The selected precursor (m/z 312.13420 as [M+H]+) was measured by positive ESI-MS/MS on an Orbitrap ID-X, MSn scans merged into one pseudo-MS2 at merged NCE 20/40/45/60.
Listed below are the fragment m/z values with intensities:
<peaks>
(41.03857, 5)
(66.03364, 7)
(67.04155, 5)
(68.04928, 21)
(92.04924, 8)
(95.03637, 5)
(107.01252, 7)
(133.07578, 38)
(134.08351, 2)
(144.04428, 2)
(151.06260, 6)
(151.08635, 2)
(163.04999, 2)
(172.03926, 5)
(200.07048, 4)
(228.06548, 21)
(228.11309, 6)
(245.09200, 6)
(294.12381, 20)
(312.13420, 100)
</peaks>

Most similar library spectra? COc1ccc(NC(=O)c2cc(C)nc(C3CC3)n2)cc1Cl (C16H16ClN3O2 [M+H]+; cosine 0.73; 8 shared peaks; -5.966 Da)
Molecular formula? C17H17N3O3
Annotate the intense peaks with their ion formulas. 294.12381 C17H16N3O2+; 228.11309 C13H14N3O+; 151.06260 C8H9NO2+; 133.07578 C8H9N2+; 107.01252 C6H3O2+; 95.03637 C5H5NO+; 92.04924 C6H6N+; 41.03857 C3H5+
Compute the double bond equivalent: 11
Substructures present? amide; benzene ring; pyrimidine
What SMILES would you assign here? Cc1cc(C(=O)Nc2ccc3c(c2)OCCO3)nc(C2CC2)n1
